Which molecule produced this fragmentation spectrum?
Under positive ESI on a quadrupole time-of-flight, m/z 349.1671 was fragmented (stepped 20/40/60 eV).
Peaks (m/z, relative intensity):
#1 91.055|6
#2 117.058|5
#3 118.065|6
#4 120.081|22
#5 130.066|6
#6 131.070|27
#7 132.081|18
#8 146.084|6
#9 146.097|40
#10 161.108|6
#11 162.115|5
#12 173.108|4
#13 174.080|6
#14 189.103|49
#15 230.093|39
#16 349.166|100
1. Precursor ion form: [M+H]+
2. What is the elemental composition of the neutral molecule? C20H20N4O2
3. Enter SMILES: CN1CCN(C(=O)C(=O)Nc2ccc(CC#N)cc2)Cc2ccccc21
4. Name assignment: N-[4-(cyanomethyl)phenyl]-2-(1-methyl-2,3,4,5-tetrahydro-1H-1,4-benzodiazepin-4-yl)-2-oxoacetamide
